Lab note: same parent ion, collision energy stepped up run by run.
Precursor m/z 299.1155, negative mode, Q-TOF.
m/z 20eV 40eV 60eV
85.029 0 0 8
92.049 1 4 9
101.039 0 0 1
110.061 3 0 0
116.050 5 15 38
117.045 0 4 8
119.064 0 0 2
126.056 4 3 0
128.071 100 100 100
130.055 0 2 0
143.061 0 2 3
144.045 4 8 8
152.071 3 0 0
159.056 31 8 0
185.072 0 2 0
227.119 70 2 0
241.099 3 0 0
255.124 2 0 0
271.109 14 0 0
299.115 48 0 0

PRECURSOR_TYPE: [M-H]-. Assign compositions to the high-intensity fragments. 128.071 C6H10NO2-. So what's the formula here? C15H16N4O3. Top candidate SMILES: CC1(C(=O)O)CCN(C(=O)c2cn(-c3ccccc3)nn2)C1.
